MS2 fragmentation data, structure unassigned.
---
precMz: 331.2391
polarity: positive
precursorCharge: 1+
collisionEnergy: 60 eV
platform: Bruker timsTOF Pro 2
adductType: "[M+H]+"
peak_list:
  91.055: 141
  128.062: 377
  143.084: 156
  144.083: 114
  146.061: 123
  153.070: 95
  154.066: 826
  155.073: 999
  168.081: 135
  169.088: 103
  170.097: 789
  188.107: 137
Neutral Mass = 330.2307
Precursor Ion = C20H31N2O2+
Fragments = 170.097 C12H12N+, 155.073 C11H9N+, 154.066 C11H8N+
Formula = C20H30N2O2
Rdbe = 7
Groups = amide; methoxy; aniline nitrogen; benzene ring; piperidine; pyrrolidine
Smiles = C1CN(C(=O)c2cc(C)ccc2N2CCCC2)CC(C)(C)C1OC
